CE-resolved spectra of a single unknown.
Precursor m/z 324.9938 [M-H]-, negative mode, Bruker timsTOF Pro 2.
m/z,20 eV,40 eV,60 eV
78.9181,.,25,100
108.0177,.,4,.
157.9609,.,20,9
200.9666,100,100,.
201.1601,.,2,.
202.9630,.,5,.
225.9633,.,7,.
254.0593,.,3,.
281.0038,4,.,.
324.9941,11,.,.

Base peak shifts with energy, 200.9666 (C6H6BrN2O-) first, then 78.9181 (Br-) at the top of the ramp.
- Which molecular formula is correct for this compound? C11H11BrN4O3
- Structure, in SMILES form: Cn1cc(Br)cc1C(=O)Nc1ccn(CC(=O)O)n1
- Name: 2-[3-(4-bromo-1-methyl-1H-pyrrole-2-amido)-1H-pyrazol-1-yl]acetic acid
